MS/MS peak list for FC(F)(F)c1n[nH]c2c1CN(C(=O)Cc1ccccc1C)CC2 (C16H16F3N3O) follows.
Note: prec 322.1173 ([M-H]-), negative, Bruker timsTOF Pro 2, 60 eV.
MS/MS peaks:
Big peaks (above 30% of base peak) at m/z 73.008 [C6H-], 93.014, 161.033 [C6H4F3N2-].
Mid-size peaks (5-30%) at m/z 75.023 [C6H3-], 113.021, 123.036 [C6H4FN2-], 141.027 [C6H3F2N2-], 143.043 [C6H5F2N2-], 148.023, 150.048 [C7H5FN3-], 163.048 [C6H6F3N2-], 169.046, 188.045 [C7H5F3N3-].
Small peaks (below 5%) at m/z 91.030 [C5H3N2-], 95.029, 105.070 [C8H9-], 121.020 [C6H2FN2-], 190.060 [C7H7F3N3-], 266.074 [C15H9FN3O-], 280.091.
CCS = 183.6
